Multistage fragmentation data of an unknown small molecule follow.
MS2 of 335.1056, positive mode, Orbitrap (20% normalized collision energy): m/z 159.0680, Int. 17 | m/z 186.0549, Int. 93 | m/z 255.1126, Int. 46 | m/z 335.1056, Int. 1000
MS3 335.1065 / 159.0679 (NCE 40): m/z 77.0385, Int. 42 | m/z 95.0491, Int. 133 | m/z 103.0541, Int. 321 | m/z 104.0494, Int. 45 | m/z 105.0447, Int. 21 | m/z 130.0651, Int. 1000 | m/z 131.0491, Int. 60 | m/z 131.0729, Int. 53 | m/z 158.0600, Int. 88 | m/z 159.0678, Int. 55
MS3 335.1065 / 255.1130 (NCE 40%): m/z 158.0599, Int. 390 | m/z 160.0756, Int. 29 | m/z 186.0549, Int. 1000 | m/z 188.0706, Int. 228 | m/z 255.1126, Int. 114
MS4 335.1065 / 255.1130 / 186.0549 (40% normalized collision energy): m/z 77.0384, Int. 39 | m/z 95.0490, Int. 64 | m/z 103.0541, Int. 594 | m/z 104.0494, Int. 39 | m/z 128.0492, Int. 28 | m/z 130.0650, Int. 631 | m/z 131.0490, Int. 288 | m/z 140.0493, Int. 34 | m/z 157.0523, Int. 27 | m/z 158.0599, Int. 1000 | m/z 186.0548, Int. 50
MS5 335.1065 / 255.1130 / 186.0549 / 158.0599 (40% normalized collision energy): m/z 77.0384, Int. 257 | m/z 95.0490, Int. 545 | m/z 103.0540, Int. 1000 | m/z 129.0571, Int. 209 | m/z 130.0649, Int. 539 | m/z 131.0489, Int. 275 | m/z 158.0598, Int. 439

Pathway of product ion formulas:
C16H19N2O4S+, minus C6H10NO3S gives C10H9NO+
C16H19N2O4S+, minus CH4O2S gives C15H15N2O2+, minus C4H7N gives C11H8NO2+, minus CO gives C10H8NO+
1. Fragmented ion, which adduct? [M+H]+
2. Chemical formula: C16H18N2O4S
3. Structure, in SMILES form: Cc1nc(-c2ccco2)ccc1C(=O)N1CCC(S(C)(=O)=O)C1
